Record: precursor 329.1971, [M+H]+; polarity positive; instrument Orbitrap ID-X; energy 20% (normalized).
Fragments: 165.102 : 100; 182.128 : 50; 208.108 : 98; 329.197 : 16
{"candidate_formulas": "C18H24N4O2 (-0.3 ppm), C13H25ClN8 (+2.3 ppm), C15H30F2O3S (+4.4 ppm); 16 CHNOPSFCl formulas within 5 ppm", "formula": "C18H24N4O2", "groups": "urea, benzene ring, piperidine", "smiles": "Cc1c(C2CCN(C(=O)NCCc3ccccc3)CC2)noc1N", "name": "4-(5-AMINO-4-METHYL-1,2-OXAZOL-3-YL)-N-(2-PHENYLETHYL)PIPERIDINE-1-CARBOXAMIDE"}
